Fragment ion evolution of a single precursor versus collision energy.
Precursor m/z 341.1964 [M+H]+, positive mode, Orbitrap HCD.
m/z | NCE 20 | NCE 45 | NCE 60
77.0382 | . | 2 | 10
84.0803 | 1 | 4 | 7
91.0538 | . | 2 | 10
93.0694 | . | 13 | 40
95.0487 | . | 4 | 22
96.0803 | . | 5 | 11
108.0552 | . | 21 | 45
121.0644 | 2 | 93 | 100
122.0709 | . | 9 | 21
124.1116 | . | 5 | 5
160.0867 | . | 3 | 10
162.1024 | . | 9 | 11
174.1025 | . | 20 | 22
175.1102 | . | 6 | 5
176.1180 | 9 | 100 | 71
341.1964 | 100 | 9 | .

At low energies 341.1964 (C19H25N4O2+) dominates the spectrum; 121.0644 (C8H9O+) does so at high energies.
- What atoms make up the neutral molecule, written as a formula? C19H24N4O2
- Give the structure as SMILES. CC(Oc1ccccc1)C(=O)NCC1CCN(c2cnccn2)CC1
